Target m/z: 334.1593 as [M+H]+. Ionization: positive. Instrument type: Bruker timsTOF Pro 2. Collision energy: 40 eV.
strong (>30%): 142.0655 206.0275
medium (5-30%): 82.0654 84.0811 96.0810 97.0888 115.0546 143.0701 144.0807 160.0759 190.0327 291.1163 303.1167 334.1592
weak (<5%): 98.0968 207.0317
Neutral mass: 333.1511
The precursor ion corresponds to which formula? C17H24N3O2S+
What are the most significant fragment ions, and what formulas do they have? 206.0275 C10H8NO2S+, 190.0327 C10H8NOS+, 142.0655 C10H8N+
m/z 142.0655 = C10H8N+
Which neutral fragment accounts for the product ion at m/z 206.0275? C7H16N2
Informative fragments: 84.0811 = tetrahydropyridinium (piperidine type)
Formula: C17H23N3O2S
What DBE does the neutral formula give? 8
Which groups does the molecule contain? secondary amine; sulfonamide; benzene ring; pyridine; piperidine
2D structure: CNCC1CCCN(S(=O)(=O)c2cccc3cc(C)cnc23)C1
